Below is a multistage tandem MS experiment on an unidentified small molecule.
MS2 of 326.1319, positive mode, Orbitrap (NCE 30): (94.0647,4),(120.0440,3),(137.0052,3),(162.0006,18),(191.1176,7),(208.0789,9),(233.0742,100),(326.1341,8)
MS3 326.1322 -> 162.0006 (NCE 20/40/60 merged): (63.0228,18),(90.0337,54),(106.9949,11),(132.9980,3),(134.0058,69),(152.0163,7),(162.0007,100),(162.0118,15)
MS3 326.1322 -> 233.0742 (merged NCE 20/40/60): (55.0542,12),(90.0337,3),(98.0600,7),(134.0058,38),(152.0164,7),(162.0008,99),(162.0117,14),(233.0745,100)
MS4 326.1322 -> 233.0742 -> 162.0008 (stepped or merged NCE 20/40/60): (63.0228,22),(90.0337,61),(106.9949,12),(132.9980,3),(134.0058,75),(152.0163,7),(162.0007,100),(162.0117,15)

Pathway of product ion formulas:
C18H20N3OS+ -(C10H16N2)-> C8H4NOS+
C18H20N3OS+ -(C6H7N)-> C12H13N2OS+ -(C4H9N)-> C8H4NOS+
{"adduct": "[M+H]+", "formula": "C18H19N3OS", "smiles": "O=C(c1ccc(NC(=S)Nc2ccccc2)cc1)N1CCCC1"}
